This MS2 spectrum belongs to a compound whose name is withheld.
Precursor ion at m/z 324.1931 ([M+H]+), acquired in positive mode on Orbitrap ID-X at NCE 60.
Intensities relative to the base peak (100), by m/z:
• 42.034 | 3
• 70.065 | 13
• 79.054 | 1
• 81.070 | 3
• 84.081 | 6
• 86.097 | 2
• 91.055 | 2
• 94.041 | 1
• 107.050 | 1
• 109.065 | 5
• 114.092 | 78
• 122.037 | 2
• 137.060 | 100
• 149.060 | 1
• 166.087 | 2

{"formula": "C16H25N3O4", "groups": "amide, methoxy, secondary amine, tertiary amine, benzene ring, morpholine", "smiles": "COc1cccc(CNCCN2CCOCC2)c1OCC(N)=O"}
